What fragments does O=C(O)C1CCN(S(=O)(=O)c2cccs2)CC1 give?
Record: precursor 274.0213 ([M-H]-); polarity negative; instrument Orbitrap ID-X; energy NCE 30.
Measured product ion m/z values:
peak 63.9620 I=4 <O2S->
peak 64.9698 I=11 <HO2S->
peak 82.0658 I=3 <C5H8N->
peak 82.9956 I=19 <C4H3S->
peak 96.9987 I=2
peak 146.9574 I=60 <C4H3O2S2->
peak 161.9683 I=33 <C4H4NO2S2->
peak 230.0307 I=100 <C9H12NO2S2->
peak 274.0206 I=11 <C10H12NO4S2->
